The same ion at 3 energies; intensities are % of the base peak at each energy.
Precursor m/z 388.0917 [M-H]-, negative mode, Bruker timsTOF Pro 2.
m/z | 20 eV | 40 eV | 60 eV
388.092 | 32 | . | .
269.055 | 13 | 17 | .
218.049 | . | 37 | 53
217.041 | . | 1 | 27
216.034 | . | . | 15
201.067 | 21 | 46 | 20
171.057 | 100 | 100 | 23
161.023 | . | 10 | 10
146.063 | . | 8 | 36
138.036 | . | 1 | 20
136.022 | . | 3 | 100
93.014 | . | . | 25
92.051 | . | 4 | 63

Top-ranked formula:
C19H14F3N3O3
Structure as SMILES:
c1ccccc1-n1nc(C(=O)NCc2ccc(OC(F)F)c(F)c2)ccc1=O
